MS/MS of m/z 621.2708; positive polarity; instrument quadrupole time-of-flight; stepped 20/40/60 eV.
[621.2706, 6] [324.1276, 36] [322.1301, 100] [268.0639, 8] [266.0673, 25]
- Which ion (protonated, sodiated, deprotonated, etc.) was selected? [2M+Na]+
- Give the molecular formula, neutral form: C14H22ClN3O2
